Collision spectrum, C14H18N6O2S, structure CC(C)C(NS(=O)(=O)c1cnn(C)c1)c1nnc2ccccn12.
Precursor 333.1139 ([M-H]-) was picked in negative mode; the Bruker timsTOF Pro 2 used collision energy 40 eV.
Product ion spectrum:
118.0413 100 C6H4N3-
145.0078 42 C4H5N2O2S-
81.0455 20 C4H5N2-
91.0301 18
214.0658 12 C8H12N3O2S-
CCS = 171.8
